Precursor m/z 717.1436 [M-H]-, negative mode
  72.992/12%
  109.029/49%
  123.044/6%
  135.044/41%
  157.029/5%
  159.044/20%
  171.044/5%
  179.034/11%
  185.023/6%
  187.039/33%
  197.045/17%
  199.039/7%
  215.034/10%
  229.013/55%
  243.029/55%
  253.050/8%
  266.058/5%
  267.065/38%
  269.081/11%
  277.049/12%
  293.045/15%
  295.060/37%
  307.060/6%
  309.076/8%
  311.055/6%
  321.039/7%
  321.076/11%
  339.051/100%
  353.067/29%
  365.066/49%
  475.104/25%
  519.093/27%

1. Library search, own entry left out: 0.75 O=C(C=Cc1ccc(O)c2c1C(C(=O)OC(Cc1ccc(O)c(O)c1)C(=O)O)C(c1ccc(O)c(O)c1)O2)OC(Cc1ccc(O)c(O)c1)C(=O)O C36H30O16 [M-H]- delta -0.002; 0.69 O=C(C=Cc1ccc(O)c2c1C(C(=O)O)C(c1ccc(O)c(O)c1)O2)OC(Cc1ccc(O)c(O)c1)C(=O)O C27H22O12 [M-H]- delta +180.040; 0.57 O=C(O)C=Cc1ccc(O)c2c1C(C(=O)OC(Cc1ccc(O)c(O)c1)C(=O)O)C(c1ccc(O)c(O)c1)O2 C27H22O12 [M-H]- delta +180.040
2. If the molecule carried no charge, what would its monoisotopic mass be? 718.1534
3. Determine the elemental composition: C36H30O16
4. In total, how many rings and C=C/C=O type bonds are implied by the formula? 22
5. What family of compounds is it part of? Lignans, neolignans and related compounds / Aryltetralin lignans
6. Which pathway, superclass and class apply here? Shikimates and Phenylpropanoids / Lignans
7. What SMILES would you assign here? O=C(OC(Cc1ccc(O)c(O)c1)C(=O)O)C1=Cc2cc(O)c(O)cc2C(c2ccc(O)c(O)c2)C1C(=O)OC(Cc1ccc(O)c(O)c1)C(=O)O
8. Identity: Rabdosiin
9. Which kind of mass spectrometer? Orbitrap ID-X
10. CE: stepped or merged NCE 20/30/60
